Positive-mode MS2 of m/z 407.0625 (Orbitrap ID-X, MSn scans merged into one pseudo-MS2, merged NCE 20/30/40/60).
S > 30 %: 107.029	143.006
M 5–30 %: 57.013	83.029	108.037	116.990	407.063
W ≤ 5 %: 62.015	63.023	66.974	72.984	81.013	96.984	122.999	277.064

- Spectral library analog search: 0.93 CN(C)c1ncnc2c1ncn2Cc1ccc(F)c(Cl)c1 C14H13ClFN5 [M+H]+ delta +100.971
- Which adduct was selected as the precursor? [M+H]+
- Empirical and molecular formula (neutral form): C19H16ClFN2O3S
- Functional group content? methoxy, thioether, benzene ring, aryl fluoride, aryl chloride
- Annotation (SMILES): COc1ccc(-n2ccnc(SCc3ccc(F)cc3Cl)c2=O)cc1OC
